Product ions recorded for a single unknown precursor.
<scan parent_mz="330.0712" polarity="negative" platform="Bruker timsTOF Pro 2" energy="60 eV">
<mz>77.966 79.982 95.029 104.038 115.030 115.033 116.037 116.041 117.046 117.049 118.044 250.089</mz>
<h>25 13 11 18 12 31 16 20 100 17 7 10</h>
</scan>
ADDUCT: [M-H]-
FORMULA: C16H14FN3O2S
SMILES: N#Cc1cc(S(N)(=O)=O)ccc1NC1CCc2c(F)cccc21
